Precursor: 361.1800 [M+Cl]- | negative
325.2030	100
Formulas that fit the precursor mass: C19H26N4O (-0.2 ppm), C11H28ClFN8 (-1.1 ppm), C14H26F4N4 (+3.8 ppm); 11 CHNOPSFCl formulas within 5 ppm. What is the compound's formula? C19H26N4O. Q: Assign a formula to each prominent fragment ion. 325.2030 C19H25N4O-. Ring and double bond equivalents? 9. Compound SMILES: CCC(NC(=O)CCC1CCNC1)c1ncc(-c2ccccc2)[nH]1. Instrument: Orbitrap ID-X. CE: 20% (normalized).
